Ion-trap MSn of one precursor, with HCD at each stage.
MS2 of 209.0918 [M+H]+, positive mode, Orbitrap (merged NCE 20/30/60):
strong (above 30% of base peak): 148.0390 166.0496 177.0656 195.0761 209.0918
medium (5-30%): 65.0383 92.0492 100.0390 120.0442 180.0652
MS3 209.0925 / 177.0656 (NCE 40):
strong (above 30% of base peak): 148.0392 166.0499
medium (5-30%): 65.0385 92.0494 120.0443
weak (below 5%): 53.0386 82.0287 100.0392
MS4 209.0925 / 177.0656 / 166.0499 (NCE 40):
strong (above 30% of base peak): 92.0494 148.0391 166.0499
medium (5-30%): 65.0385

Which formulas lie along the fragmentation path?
C10H13N2O3+, minus CH4O gives C9H9N2O2+
FORMULA	C10H12N2O3
SMILES	COC(=O)c1c[nH]c2c(c1=O)CNCC2
